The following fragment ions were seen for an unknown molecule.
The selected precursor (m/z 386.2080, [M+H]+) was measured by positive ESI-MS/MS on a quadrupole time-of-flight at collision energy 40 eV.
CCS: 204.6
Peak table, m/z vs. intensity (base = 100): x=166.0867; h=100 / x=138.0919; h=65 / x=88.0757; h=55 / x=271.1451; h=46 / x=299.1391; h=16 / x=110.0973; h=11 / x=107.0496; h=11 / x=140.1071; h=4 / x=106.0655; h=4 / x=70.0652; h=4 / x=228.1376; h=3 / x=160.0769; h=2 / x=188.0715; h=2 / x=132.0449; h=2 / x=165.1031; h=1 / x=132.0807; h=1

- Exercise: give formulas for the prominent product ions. 299.1391 C17H19N2O3+; 271.1451 C16H19N2O2+; 166.0867 C9H12NO2+; 140.1071 C8H14NO+; 138.0919 C8H12NO+; 110.0973 C7H12N+; 107.0496 C7H7O+; 88.0757 C4H10NO+
- Which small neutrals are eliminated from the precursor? C4H9NO (morpholine) to 299.1391
- State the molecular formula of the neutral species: C21H27N3O4
- DBE: 10
- What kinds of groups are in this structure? amide, benzene ring, morpholine
- In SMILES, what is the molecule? Cc1nc(CC(C)C)oc1C(=O)Nc1ccc(CC(=O)N2CCOCC2)cc1
